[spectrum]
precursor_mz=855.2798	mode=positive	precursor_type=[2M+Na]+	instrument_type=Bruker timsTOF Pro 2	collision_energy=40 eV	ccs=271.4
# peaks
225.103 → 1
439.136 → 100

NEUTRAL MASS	416.1460
FORMULA	C21H19F3N4O2
GROUPS	amide, tertiary amine, benzene ring, pyrrolidine, trifluoromethyl
SMILES	NC(=O)C1(c2ccccc2)CCN(Cc2nc(-c3cccc(C(F)(F)F)c3)no2)C1
